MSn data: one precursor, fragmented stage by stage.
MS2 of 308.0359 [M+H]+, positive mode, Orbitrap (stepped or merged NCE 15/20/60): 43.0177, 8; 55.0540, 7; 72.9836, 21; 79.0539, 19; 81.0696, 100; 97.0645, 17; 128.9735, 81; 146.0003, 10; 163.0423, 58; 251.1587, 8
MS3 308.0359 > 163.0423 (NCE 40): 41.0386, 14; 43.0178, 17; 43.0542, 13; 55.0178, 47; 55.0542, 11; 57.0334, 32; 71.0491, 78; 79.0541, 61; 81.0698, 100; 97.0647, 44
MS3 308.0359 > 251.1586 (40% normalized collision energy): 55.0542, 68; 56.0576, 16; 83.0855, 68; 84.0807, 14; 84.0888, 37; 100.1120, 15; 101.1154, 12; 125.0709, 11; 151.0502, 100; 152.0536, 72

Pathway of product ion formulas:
C11H15ClNO5S+ -(C5H4ClNO2)-> C6H11O3S+
1. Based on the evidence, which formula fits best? C11H14ClNO5S
2. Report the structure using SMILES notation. O=C(NS(=O)(=O)CC1CCCCO1)c1ccc(Cl)o1
